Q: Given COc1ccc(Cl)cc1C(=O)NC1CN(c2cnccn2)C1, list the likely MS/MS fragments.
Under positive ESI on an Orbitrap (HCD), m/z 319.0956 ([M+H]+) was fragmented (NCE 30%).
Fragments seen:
319.0954 247
180.9841 38
169.0050 440
152.0817 76
134.0711 999
108.0555 95
107.0602 23
